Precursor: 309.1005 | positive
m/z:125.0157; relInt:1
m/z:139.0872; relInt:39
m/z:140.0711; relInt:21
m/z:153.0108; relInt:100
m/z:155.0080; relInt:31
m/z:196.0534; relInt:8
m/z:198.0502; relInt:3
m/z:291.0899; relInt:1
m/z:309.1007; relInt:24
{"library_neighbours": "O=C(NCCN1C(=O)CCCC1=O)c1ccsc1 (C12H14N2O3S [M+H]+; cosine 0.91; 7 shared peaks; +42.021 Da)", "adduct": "[M+H]+", "neutral_mass": "308.0928", "candidate_formulas": "C14H9FN8 (-0.6 ppm), C15H17ClN2O3 (+1.5 ppm), C13H13FN4O4 (+3.7 ppm); 55 CHNOPSFCl formulas within 10 ppm", "formula": "C15H17ClN2O3", "fragments": "196.0534 C10H11ClNO+, 153.0108 C8H6ClO+, 140.0711 C7H10NO2+, 139.0872 C7H11N2O+", "smiles": "Cc1cc(C(=O)NCCN2C(=O)CCCC2=O)ccc1Cl", "instrument": "Bruker timsTOF Pro 2", "collision_energy": "20 eV", "ccs": "173.0"}
